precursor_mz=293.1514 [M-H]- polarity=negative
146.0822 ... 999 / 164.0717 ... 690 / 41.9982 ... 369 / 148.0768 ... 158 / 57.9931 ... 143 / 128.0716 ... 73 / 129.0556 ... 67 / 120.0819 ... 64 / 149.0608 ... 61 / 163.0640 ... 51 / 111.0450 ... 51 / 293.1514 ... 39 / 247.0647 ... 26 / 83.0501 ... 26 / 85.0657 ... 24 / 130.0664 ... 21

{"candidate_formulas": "C15H22N2O4 (+2.4 ppm), C13H27O5P (-3.2 ppm), C13H24F2N2OS (+3.2 ppm); 11 CHNOPSFCl formulas within 5 ppm", "formula": "C15H22N2O4", "smiles": "Cc1cc(C)cc(C(=O)NOCCCCCC(=O)NO)c1", "instrument": "Orbitrap ID-X", "collision_energy": "NCE 30%"}
